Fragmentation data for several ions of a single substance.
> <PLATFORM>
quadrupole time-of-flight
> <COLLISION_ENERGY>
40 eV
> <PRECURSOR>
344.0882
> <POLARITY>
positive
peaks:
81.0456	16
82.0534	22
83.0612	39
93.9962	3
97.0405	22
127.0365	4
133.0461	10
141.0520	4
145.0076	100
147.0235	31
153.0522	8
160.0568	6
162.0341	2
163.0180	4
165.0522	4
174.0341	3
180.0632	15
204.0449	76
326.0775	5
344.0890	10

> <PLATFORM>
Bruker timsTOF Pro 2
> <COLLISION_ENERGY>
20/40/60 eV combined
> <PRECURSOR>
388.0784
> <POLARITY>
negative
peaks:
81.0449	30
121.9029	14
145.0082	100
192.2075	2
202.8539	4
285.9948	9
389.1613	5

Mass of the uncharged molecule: 343.0809 from 344.0882 as [M+H]+; 343.0802 from 388.0784 as [M+HCOO]-.
{"formula": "C14H15F2N3O3S", "fragments": "from the [M+HCOO]- precursor, 145.0082 C4H5N2O2S-; 81.0449 C4H5N2-", "smiles": "c1(F)ccc(F)c(C2CC(O)CN2S(=O)(=O)c2ccnn2C)c1", "name": "5-(2,5-difluorophenyl)-1-[(1-methyl-1H-pyrazol-5-yl)sulfonyl]pyrrolidin-3-ol"}
